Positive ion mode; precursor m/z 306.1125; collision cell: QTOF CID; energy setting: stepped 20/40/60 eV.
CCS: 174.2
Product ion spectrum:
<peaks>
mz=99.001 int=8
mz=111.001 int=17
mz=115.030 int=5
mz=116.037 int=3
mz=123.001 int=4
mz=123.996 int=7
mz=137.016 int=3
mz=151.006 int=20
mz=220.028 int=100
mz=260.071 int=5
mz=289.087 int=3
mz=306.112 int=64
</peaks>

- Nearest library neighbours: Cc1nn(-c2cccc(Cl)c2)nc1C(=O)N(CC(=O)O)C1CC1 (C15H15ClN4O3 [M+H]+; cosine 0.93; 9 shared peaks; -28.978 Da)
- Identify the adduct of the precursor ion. [M+H]+
- Which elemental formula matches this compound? C14H16ClN5O
- Annotated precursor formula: C14H17ClN5O+
- Which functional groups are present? amide; primary amine; benzene ring; pyrrolidine; aryl chloride
- Write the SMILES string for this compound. Cc1nn(-c2cccc(Cl)c2)nc1C(=O)N1CCC(N)C1
- Record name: (3S)-1-[2-(3-chlorophenyl)-5-methyl-2H-1,2,3-triazole-4-carbonyl]pyrrolidin-3-amine
